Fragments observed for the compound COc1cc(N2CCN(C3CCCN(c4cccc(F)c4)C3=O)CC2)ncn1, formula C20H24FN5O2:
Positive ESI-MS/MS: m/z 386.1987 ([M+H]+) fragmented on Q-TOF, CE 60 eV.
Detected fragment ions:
95.030 = 8 = C6H4F+
109.077 = 21 = C6H9N2+
110.048 = 5
111.056 = 47 = C5H7N2O+
122.041 = 24 = C7H5FN+
124.053 = 18
125.072 = 5
136.052 = 18
137.058 = 10
137.071 = 26 = C7H9N2O+
138.067 = 26
148.057 = 7 = C9H7FN+
150.067 = 11
152.083 = 36
162.071 = 12 = C10H9FN+
164.087 = 100 = C10H11FN+
174.072 = 6 = C11H9FN+
178.098 = 21
179.093 = 9
205.114 = 5 = C12H14FN2+
